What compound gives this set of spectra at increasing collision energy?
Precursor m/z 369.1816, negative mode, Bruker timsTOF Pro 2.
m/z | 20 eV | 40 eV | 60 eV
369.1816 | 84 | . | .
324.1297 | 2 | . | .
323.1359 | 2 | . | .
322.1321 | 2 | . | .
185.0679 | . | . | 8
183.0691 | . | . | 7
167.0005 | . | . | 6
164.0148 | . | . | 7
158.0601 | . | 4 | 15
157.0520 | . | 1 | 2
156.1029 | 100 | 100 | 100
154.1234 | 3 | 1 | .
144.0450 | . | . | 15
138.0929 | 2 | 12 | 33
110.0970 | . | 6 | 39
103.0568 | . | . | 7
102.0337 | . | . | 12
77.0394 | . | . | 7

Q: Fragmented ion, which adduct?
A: [M-H]-
Q: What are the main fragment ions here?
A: 158.0601 C10H8NO-, 156.1029 C8H14NO2-, 144.0450 C9H6NO-, 138.0929 C8H12NO-, 110.0970 C7H12N-
Q: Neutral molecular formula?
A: C21H26N2O4
Q: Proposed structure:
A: O=C(O)CCC1CCCCN1C(=O)CCCc1ncc(-c2ccccc2)o1
